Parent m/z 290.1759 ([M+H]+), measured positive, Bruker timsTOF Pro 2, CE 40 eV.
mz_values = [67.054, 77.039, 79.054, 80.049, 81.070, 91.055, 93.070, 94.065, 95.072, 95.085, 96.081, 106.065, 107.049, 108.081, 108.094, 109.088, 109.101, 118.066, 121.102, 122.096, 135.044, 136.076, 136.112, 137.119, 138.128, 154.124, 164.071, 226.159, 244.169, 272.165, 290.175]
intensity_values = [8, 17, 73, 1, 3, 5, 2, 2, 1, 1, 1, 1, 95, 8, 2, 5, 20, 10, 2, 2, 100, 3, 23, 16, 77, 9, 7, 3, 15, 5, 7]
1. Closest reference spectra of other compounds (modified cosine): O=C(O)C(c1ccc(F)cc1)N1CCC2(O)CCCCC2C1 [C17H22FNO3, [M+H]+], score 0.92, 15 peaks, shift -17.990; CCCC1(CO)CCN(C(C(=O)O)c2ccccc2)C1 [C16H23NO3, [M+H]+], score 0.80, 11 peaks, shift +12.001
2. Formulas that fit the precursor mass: C10H23N7OS (+0.5 ppm), C14H24FNO4 (-1.1 ppm), C17H23NO3 (+2.9 ppm), C14H27NO3S (-8.8 ppm), C12H21F2N5O (-9.7 ppm); 12 CHNOPSFCl formulas within 10 ppm
3. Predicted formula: C17H23NO3
4. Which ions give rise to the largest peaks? 138.128 C9H16N+; 137.119 C9H15N+; 136.112 C9H14N+; 135.044 C8H7O2+; 109.101 C8H13+; 107.049 C7H7O+; 79.054 C6H7+; 77.039 C6H5+
5. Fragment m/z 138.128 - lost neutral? C8H8O3
6. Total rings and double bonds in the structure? 7
7. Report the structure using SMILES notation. c1ccccc1C(C(=O)O)N1CCC2(O)CCCCC2C1
